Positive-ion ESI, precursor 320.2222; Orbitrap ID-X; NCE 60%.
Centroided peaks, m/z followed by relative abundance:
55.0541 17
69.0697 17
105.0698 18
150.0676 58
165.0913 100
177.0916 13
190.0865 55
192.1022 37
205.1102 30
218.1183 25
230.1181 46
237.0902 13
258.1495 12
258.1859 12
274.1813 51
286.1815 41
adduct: [M+H]+
formula: C19H29NO3
smiles: COc1cc2c(cc1OC)C1CC(O)C(CC(C)C)CN1CC2
